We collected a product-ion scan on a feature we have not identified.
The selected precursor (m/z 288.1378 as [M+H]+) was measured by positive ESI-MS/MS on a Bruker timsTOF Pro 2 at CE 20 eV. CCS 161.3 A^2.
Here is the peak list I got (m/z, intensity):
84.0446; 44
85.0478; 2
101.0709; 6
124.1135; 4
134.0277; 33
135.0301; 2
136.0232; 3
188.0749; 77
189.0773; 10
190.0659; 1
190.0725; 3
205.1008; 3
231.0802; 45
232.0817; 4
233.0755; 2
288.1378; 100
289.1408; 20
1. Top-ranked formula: C12H21N3O3S
2. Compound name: N-[1-(cyclopropanesulfonyl)piperidin-4-yl]azetidine-1-carboxamide
3. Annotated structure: O=C(NC1CCN(S(=O)(=O)C2CC2)CC1)N1CCC1
